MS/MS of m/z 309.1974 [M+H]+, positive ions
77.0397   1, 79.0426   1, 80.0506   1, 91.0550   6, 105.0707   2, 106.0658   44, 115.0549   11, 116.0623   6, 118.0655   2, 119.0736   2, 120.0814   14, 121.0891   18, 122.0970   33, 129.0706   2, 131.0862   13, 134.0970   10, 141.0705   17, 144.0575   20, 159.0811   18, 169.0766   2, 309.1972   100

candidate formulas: C20H24N2O (+4.1 ppm), C15H30FO3P (-5.0 ppm), C10H22F2N8O (+5.4 ppm); 15 CHNOPSFCl formulas within 10 ppm
formula: C20H24N2O
fragments: 144.0575 C10H8O+; 122.0970 C8H12N+; 106.0658 C7H8N+
diagnostic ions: 91.0550 = benzyl/tropylium
smiles: c1cnccc1C(C)(C)CNC(=O)C1CC1c1ccccc1C
instrument: Bruker timsTOF Pro 2
collision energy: stepped 20/40/60 eV
